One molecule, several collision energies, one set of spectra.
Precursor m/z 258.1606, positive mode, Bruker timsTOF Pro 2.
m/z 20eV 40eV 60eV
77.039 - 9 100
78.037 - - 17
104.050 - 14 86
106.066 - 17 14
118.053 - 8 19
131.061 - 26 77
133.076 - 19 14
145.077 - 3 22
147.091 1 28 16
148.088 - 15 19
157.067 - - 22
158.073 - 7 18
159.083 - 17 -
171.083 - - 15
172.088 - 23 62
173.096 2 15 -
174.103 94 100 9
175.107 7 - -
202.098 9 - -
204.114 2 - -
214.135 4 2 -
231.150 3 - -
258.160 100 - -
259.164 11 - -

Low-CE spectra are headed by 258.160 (C15H20N3O+); high-CE spectra are headed by 77.039 (C6H5+).
Precursor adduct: [M+H]+. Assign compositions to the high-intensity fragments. 174.103 C10H12N3+, 172.088 C10H10N3+, 158.073 C9H8N3+, 148.088 C8H10N3+, 147.091 C9H11N2+, 145.077 C9H9N2+, 133.076 C8H9N2+, 131.061 C8H7N2+. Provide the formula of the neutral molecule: C15H19N3O. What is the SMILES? Cc1cc(C)c(C#N)c(N2CCOC(C3CC3)C2)n1.
